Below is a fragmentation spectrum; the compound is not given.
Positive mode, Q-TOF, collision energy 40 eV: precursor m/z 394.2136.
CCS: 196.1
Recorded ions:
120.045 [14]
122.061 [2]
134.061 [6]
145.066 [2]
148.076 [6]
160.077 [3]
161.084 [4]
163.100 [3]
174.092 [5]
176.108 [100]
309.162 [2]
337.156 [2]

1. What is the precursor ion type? [M+H]+
2. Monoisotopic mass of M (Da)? 393.2052
3. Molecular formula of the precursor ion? C23H28N3O3+
4. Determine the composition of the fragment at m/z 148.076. C9H10NO+
5. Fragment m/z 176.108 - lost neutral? C12H14N2O2
6. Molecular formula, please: C23H27N3O3
7. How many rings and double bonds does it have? 12
8. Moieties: amide, aniline nitrogen, benzene ring
9. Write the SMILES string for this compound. CC1(C)CN(CC(=O)NCc2cccc(C(=O)NC3CC3)c2)c2ccccc2O1
